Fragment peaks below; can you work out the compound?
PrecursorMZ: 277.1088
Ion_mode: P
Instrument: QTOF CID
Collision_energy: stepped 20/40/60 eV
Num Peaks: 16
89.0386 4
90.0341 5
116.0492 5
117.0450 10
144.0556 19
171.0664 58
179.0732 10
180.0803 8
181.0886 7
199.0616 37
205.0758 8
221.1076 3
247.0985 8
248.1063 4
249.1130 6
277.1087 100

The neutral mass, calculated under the [M+H-CH3OH]+ assumption, is 277.1088 + 31.0189 = 308.1277 Da.
The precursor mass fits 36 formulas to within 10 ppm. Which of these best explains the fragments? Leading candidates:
C8H18FN8O2P +1.0 ppm, 100%
C17H16N4O2 +1.3 ppm, 100%
C14H17FN4O3 -2.4 ppm, 93%
C10H13FN10O +6.3 ppm, 89%
C14H20N4O2S -9.6 ppm, 84%
Equal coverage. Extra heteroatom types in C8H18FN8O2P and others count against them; C17H16N4O2 stands (+1.3 ppm, RDBE 12).
Sub-formulas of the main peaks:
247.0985 C15H11N4+, loss of formaldehyde (CH2O)
199.0616 C10H7N4O+, loss of benzene (C6H6)
179.0732 C13H9N+, loss of C3H4N3O
171.0664 C9H7N4+, loss of C7H6O
144.0556 C8H6N3+, loss of C8H7NO
Pieces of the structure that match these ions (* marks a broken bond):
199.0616 *C(*)C(=O)Nc1cccc(-c2nnc[nH]2)c1
144.0556 *c1cccc(-c2nnc[nH]2)c1
Answer: C17H16N4O2, N(C(=O)C(OC)c1ccccc1)c1cccc(-c2nnc[nH]2)c1
